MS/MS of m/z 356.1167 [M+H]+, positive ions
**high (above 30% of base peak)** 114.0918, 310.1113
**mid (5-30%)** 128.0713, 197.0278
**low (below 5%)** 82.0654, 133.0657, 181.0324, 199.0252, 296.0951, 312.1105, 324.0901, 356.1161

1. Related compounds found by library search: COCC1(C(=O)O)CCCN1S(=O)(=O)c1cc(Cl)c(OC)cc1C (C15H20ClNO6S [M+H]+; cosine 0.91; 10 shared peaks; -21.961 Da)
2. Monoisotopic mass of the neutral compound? 355.1090
3. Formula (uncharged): C16H21NO6S
4. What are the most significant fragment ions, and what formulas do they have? 310.1113 C15H20NO4S+; 197.0278 C9H9O3S+; 114.0918 C6H12NO+
5. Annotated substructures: carboxylic acid, methoxy, sulfonamide, benzene ring, pyrrolidine
6. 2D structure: COCC1(C(=O)O)CCCN1S(=O)(=O)c1ccc2c(c1)CCCO2
7. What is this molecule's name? 1-(3,4-dihydro-2H-1-benzopyran-6-sulfonyl)-2-(methoxymethyl)pyrrolidine-2-carboxylic acid
8. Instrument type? Bruker timsTOF Pro 2
9. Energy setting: 20 eV
10. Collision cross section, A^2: 174.3
